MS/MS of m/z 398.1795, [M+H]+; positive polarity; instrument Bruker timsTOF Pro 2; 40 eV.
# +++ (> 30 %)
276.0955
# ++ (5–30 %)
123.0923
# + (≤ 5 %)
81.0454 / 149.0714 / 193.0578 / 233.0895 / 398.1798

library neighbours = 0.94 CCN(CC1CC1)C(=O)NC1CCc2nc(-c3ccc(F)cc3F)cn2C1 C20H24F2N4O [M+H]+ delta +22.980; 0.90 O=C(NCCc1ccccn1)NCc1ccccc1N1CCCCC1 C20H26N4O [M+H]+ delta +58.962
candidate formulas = C21H21F2N5O (+2.0 ppm), C12H24F5N5O4 (-6.6 ppm), C15H26F3N5O2S (-9.3 ppm); 92 CHNOPSFCl formulas within 10 ppm
formula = C21H21F2N5O
smiles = O=C(NC1CCc2nc(-c3ccc(F)cc3F)cn2C1)c1ncc2n1CCCC2
